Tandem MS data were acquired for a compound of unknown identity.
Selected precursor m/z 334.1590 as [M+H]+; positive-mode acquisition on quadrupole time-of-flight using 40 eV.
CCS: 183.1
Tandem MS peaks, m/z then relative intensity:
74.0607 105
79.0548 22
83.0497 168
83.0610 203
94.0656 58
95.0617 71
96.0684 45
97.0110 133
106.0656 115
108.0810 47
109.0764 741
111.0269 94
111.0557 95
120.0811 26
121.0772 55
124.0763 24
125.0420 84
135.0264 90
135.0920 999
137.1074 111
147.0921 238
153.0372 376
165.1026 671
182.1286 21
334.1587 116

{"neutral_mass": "333.1511", "fragments": "165.1026 C9H13N2O+, 135.0920 C8H11N2+, 109.0764 C6H9N2+", "formula": "C17H23N3O2S", "smiles": "Cn1cncc1C1CC(NC(=O)CCCc2cccs2)CCO1", "name": "N-[2-(1-methyl-1H-imidazol-5-yl)oxan-4-yl]-4-(thiophen-2-yl)butanamide"}
